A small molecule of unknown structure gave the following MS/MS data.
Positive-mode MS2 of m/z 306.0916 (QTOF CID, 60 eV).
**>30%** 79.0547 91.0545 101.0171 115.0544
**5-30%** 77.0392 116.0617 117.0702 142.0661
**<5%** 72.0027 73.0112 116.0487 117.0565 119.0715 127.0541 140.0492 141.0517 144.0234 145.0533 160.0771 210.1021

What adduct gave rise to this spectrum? [M+H]+
Proposed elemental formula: C14H15N3O3S
What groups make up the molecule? carboxylic acid; amide; benzene ring
Suggested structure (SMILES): CCC(NC(=O)c1snnc1C)(C(=O)O)c1ccccc1
